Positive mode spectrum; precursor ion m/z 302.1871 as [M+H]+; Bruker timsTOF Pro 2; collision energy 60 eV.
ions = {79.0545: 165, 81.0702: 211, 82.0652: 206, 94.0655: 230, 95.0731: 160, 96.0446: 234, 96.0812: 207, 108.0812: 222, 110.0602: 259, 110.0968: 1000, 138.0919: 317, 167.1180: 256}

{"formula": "C17H23N3O2", "smiles": "CN1CC2C(CCCN2CC(=O)N(C)c2ccccc2)C1=O"}
